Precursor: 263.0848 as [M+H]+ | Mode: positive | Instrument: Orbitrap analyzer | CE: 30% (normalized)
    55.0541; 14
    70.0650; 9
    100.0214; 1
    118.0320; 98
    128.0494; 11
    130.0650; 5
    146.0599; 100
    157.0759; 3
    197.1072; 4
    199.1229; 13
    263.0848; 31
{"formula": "C13H14N2O2S", "fragments": "130.0650 C9H8N+; 128.0494 C9H6N+; 118.0320 C4H8NOS+; 70.0650 C4H8N+; 55.0541 C4H7+", "diagnostic_ions": "70.0650 = pyrrolinium (proline/pyrrolidine immonium)", "groups": "sulfonamide; benzene ring; pyridine; pyrrolidine", "smiles": "O=S(=O)(c1ccc2ccccc2n1)N1CCCC1"}
